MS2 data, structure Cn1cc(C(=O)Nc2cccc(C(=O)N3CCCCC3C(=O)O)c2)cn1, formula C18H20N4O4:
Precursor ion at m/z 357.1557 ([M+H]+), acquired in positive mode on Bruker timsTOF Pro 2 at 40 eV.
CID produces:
over 30%: 109.040 [C5H5N2O+], 171.056 [C10H7N2O+], 228.077 [C12H10N3O2+]
5 to 30%: 145.053, 153.045 [C10H5N2+], 173.071 [C10H9N2O+], 200.083 [C11H10N3O+]
up to 5%: 83.061 [C4H7N2+], 84.081 [C5H10N+], 121.029 [C7H5O2+], 158.060 [C10H8NO+]
Collision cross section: 189.4
